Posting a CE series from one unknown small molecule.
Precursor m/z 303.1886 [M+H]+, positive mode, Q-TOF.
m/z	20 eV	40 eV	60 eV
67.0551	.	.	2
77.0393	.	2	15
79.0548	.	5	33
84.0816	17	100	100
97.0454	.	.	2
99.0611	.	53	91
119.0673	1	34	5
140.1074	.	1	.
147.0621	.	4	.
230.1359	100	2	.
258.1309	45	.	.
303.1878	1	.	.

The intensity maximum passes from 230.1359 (C12H18F2NO+) at low energy to 84.0816 (C5H10N+) at high energy.
1. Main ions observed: 258.1309 C13H18F2NO2+, 230.1359 C12H18F2NO+, 119.0673 C6H9F2+, 99.0611 C6H8F+, 84.0816 C5H10N+
2. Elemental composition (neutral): C15H24F2N2O2
3. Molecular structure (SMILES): CCNC(=O)C1(NC(=O)C2CCC(F)(F)CC2)CCCC1
